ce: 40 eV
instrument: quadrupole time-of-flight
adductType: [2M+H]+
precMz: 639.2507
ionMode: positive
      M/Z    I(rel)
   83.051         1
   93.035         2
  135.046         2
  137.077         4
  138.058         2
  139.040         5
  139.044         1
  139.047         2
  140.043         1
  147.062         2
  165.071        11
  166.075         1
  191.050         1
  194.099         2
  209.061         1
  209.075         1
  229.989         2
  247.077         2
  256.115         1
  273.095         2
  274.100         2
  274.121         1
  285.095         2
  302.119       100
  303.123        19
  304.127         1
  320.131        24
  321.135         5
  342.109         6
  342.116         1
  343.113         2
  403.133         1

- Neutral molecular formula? C17H18FNO4
- Write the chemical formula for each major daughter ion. 165.071 C10H10FO+
- Candidate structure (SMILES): Cc1cc(CNC(=O)C(C)Cc2cccc(F)c2)oc1C(=O)O
